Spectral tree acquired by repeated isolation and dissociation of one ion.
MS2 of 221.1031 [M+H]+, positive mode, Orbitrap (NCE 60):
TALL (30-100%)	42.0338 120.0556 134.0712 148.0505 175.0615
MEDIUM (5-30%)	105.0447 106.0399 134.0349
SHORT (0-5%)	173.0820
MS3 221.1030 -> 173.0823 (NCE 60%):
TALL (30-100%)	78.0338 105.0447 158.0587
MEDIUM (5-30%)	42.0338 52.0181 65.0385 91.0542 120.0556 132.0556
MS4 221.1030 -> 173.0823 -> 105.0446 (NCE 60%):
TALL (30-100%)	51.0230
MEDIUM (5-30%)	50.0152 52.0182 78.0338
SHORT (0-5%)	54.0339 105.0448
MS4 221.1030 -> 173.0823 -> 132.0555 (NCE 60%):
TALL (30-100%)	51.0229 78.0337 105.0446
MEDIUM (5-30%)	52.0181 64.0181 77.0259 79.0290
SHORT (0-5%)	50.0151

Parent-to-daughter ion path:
C10H13N4O2+ -(CH4O2)-> C9H9N4+ -(C2H3N)-> C7H6N3+
1. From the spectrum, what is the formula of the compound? C10H12N4O2
2. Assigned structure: Cn1cc(C(=O)O)c(-c2cnn(CC)c2)n1
